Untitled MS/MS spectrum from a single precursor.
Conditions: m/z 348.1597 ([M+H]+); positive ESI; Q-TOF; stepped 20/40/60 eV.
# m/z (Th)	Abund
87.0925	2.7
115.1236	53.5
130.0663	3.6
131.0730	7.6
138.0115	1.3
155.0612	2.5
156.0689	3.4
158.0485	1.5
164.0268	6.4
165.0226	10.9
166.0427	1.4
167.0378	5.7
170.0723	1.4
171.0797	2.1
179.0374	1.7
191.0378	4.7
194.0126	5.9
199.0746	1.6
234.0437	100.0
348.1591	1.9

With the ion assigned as [M+H]+, the free molecule has mass 348.1597 - 1.0073 = 347.1524.
Elemental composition C17H22ClN5O (+3.3 ppm, RDBE 9), picked from 59 formulas within 10 ppm.
Annotated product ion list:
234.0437 C11H9ClN3O+, loss of C6H14N2
191.0378 C10H8ClN2+, loss of C7H15N3O
156.0689 C10H8N2+, loss of C7H15ClN3O
115.1236 C6H15N2+, loss of C11H8ClN3O
The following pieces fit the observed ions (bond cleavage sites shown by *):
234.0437 *C(=O)Nc1cc(C)n(-c2ccc(Cl)cc2)n1
191.0378 *c1cc(C)n(-c2ccc(Cl)cc2)n1
156.0689 *c1ccc(-n2nc(*)cc2C)cc1
115.1236 *N1CCCN(C)CC1
Pretty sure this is Cc1cc(NC(=O)N2CCCN(C)CC2)nn1-c1ccc(Cl)cc1 - formula checks out as C17H22ClN5O.
